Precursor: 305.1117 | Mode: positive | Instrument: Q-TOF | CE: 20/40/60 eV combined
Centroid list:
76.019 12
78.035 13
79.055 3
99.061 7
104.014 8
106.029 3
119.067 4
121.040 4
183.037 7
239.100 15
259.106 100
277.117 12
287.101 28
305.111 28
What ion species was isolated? [M+H]+. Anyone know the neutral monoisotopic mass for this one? 304.1035. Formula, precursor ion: C13H16F3N2O3+. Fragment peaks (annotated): 287.101 C13H14F3N2O2+; 277.117 C12H16F3N2O2+; 259.106 C12H14F3N2O+; 119.067 C6H9F2+; 106.029 C6H4NO+; 99.061 C6H8F+. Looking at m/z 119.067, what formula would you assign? C6H9F2+. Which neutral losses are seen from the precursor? H2O (water) to 287.101, CO (carbon monoxide) to 277.117, CH2O2 (formic acid (or H2O + CO)) to 259.106. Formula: C13H15F3N2O3. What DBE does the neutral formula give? 6. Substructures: carboxylic acid, amide, pyridine, trifluoromethyl. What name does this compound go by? 4-[(1,1,1-trifluoro-3-methylpentan-2-yl)carbamoyl]pyridine-2-carboxylic acid. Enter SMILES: CCC(C)C(NC(=O)c1ccnc(C(=O)O)c1)C(F)(F)F.
